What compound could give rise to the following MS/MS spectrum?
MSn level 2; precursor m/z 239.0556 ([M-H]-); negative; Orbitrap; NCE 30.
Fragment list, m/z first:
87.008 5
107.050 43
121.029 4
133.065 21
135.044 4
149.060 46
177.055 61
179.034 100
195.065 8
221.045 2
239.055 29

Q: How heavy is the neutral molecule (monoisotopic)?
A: 240.0634
Q: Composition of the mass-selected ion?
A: C11H11O6-
Q: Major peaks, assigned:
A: 179.034 C9H7O4-, 177.055 C10H9O3-, 149.060 C9H9O2-, 133.065 C9H9O-, 107.050 C7H7O-
Q: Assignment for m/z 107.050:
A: C7H7O-
Q: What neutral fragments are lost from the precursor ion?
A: C2H4O2 (acetic acid) to 179.034
Q: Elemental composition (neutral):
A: C11H12O6
Q: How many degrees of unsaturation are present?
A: 6
Q: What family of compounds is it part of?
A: Phenylpropanoids and polyketides > Phenylpropanoic acids
Q: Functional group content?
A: carboxylic acid, phenol, alcohol, benzene ring
Q: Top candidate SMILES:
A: O=C(O)CC(O)(Cc1ccc(O)cc1)C(=O)O
Q: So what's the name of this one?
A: Eucomic acid
